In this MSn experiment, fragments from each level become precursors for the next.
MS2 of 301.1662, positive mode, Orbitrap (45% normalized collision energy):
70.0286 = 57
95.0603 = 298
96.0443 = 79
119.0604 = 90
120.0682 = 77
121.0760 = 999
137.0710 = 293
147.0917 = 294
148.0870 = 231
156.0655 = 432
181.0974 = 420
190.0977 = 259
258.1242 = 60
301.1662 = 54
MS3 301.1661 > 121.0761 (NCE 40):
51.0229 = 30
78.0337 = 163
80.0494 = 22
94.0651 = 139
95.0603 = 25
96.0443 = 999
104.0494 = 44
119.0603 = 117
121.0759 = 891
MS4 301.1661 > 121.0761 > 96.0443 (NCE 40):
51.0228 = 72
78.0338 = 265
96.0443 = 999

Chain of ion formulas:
C16H21N4O2+ -(C9H12N2O2)-> C7H9N2+
adduct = [M+H]+
formula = C16H20N4O2
smiles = CC(C)c1cc(C(=O)N2CCN(c3ccccn3)CC2)no1
